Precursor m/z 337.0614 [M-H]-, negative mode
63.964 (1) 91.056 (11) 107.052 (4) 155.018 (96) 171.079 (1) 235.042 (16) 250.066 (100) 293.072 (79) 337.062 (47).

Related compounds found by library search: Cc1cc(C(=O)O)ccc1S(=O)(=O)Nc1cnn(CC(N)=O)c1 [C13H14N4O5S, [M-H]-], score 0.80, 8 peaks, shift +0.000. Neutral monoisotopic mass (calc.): 338.0685. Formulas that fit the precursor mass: C13H14N4O5S (+0.5 ppm), C8H18Cl2F2N6S (+8.3 ppm), C15H18ClF3OS (-9.5 ppm); 111 CHNOPSFCl formulas within 10 ppm. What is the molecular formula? C13H14N4O5S. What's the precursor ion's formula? C13H13N4O5S-. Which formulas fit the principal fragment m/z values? 293.072 C12H13N4O3S-; 250.066 C11H12N3O2S-; 155.018 C7H7O2S-. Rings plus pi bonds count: 9. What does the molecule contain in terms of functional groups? carboxylic acid; amide; sulfonamide; benzene ring; pyrazole. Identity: 4-{[1-(carbamoylmethyl)-1H-pyrazol-4-yl]sulfamoyl}-2-methylbenzoic acid. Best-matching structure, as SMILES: Cc1cc(S(=O)(=O)Nc2cnn(CC(N)=O)c2)ccc1C(=O)O. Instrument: Bruker timsTOF Pro 2. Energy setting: 20/40/60 eV combined. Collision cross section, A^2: 165.8.
